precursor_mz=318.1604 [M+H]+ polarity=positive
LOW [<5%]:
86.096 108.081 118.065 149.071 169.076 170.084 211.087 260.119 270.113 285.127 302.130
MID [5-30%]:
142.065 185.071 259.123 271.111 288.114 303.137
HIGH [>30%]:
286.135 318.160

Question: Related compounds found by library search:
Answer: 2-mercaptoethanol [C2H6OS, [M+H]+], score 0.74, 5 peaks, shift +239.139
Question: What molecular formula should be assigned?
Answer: C20H19N3O
Question: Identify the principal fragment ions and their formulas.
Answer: 303.137 C19H17N3O+; 302.130 C19H16N3O+; 288.114 C18H14N3O+; 286.135 C19H16N3+; 169.076 C11H9N2+
Question: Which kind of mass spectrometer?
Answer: Orbitrap ID-X
Question: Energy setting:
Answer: merged NCE 20/45/60
